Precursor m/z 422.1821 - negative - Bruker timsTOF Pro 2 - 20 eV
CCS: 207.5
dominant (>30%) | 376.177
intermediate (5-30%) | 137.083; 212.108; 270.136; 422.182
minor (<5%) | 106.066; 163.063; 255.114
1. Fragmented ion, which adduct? [M+HCOO]-
2. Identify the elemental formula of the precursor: C22H24N5O4-
3. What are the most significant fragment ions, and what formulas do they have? 376.177 C21H22N5O2-; 270.136 C14H16N5O-; 212.108 C14H14NO-; 137.083 C6H9N4-
4. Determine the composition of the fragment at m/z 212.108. C14H14NO-
5. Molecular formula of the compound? C21H23N5O2
6. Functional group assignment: urea, benzene ring
7. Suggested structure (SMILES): Cc1cccc(Oc2ccccc2CNC(=O)NC2CCc3ncnn3C2)c1
